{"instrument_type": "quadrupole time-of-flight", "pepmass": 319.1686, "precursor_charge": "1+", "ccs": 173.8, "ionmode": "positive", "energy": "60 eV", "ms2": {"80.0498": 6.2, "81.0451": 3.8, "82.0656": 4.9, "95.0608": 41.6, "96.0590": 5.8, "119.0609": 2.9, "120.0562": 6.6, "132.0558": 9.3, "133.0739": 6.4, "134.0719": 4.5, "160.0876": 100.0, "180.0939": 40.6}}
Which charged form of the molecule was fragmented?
[M+H]+
What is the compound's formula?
C15H19FN6O
Molecular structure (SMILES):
Cn1cc(CC(=O)NCC2CC(F)CN2c2cccnn2)cn1
Putative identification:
N-{[(2S,4S)-4-fluoro-1-(pyridazin-3-yl)pyrrolidin-2-yl]methyl}-2-(1-methyl-1H-pyrazol-4-yl)acetamide
